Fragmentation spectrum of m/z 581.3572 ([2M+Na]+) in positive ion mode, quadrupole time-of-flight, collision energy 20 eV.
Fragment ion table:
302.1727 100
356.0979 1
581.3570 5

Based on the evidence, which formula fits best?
C16H25NO3
Label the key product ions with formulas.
302.1727 C16H25NNaO3+
